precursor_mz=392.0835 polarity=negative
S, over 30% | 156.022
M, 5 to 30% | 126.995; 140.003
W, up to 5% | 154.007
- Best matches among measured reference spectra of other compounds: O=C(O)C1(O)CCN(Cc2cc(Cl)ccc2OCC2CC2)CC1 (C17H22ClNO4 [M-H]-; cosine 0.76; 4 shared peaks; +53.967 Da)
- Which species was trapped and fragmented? [M+HCOO]-
- Which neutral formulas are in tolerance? C9H22ClN5O3S2 (+0.1 ppm), C14H16ClF2N3O3 (+1.4 ppm), C12H18N3O7P (-8.5 ppm); 84 CHNOPSFCl formulas within 10 ppm
- Identify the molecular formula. C14H16ClF2N3O3
- DBE: 7
- Does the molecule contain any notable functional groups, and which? lactam, urea, benzene ring, aryl chloride
- Structure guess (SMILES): CN1CC(NC(=O)NCc2cc(Cl)ccc2OC(F)F)CC1=O
- Which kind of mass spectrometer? Bruker timsTOF Pro 2
- CE: 60 eV
- CCS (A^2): 185.8
